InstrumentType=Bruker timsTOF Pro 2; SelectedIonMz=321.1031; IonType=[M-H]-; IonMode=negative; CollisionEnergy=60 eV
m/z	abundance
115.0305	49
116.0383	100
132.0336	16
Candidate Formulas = C22H14N2O (-0.7 ppm), C14H18N4O3S (+1.3 ppm), C11H19FN4O4S (-2.3 ppm); 61 CHNOPSFCl formulas within 10 ppm
Formula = C14H18N4O3S
Fragments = 116.0383 C7H4N2-, 115.0305 C7H3N2-
Smiles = CNC(=O)C1CCCCN1S(=O)(=O)c1c[nH]c2ncccc12
